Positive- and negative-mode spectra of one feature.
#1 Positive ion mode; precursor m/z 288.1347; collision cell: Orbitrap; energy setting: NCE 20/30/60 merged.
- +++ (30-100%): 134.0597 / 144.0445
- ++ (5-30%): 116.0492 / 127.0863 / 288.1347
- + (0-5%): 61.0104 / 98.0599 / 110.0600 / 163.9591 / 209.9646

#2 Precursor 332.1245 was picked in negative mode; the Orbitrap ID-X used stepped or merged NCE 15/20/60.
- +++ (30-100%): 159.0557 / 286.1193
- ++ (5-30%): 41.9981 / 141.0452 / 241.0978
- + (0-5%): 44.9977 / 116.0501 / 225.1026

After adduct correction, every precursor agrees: 287.1274 from 288.1347 as [M+H]+; 287.1263 from 332.1245 as [M+HCOO]-.
Provide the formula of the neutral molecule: C15H17N3O3. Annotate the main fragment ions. from the [M+H]+ precursor, 144.0445 C9H6NO+, 127.0863 C6H11N2O+, 116.0492 C8H6N+, 98.0599 C5H8NO+. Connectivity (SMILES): NC(=O)C1(O)CCN(C(=O)c2cccc3cc[nH]c23)CC1.
